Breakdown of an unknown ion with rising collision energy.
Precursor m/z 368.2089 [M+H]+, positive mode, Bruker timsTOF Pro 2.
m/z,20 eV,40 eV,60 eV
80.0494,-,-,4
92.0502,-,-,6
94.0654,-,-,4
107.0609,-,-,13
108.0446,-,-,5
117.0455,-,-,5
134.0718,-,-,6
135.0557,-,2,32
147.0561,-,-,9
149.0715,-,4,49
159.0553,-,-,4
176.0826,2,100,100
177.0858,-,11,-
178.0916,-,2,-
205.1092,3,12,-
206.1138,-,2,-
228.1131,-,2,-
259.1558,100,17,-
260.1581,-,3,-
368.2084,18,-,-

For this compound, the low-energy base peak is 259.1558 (C14H19N4O+) and the high-energy base peak is 176.0826 (C9H10N3O+).
FRAGMENTS: 259.1558 C14H19N4O+, 205.1092 C10H13N4O+, 176.0826 C9H10N3O+, 149.0715 C8H9N2O+
FORMULA: C20H25N5O2
SMILES: Cc1cccnc1OC1CCN(Cc2nc(N)c3c(C)c(C)oc3n2)CC1
